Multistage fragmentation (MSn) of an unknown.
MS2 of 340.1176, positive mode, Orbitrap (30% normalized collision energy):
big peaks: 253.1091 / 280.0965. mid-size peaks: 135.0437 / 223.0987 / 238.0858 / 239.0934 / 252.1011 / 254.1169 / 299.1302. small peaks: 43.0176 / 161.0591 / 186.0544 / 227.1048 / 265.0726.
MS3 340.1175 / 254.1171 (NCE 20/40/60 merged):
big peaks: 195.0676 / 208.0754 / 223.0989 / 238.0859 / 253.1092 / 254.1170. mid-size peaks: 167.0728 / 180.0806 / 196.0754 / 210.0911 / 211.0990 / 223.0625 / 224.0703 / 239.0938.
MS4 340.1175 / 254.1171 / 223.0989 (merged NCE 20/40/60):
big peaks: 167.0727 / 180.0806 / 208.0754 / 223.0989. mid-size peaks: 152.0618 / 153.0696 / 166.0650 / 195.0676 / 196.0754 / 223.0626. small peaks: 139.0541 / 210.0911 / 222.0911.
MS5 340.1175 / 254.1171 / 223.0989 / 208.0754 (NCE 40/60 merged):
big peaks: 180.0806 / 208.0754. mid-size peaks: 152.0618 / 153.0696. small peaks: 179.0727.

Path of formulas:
C19H18NO5+, minus C3H2O3 gives C16H16NO2+, minus CH3O gives C15H13NO+, minus CH3 gives C14H10NO+
adduct: [M+H]+
formula: C19H17NO5
class: Anisoles
name: mofezolac
smiles: COc1ccc(-c2noc(CC(=O)O)c2-c2ccc(OC)cc2)cc1
